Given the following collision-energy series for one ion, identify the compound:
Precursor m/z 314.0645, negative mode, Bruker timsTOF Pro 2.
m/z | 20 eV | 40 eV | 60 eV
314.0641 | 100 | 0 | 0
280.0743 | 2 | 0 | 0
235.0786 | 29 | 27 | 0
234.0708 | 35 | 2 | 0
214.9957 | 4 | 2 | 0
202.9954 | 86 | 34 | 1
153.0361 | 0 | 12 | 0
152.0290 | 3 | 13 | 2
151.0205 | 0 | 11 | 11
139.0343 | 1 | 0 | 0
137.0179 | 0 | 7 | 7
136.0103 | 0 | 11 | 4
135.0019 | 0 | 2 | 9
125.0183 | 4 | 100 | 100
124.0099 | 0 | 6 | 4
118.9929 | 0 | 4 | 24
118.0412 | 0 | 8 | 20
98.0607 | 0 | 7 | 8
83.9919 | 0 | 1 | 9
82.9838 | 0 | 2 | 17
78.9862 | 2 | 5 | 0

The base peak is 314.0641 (C12H16N3O3S2-) when the collision energy is low and 125.0183 (C5H5N2S-) when it is high.
{"adduct": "[M-H]-", "fragments": "235.0786 C11H13N3OS-; 234.0708 C11H12N3OS-; 202.9954 C6H7N2O2S2-; 152.0290 C6H6N3S-; 136.0103 C6H4N2S-; 125.0183 C5H5N2S-; 82.9838 C3HNS-", "formula": "C12H17N3O3S2", "smiles": "s1c(NS(C)(=O)=O)nc2c1CN(C(=O)CC1CC1)CC2"}
